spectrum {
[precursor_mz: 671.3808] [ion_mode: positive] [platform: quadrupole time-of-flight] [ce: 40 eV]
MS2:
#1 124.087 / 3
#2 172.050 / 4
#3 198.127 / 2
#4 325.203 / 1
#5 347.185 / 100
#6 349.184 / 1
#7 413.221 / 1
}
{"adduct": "[2M+Na]+", "formula": "C19H24N4O", "fragments": "347.185 C19H24N4NaO+; 172.050 C9H6N3O+", "smiles": "Cc1nccc(CNC(=O)NC2CCC(c3ccccc3)CC2)n1"}
